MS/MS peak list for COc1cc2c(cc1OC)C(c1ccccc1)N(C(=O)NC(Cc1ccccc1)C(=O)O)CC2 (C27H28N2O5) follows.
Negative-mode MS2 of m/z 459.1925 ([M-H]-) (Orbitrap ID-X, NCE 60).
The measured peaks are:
dominant: m/z 41.998 91.054 147.044
intermediate: m/z 130.065
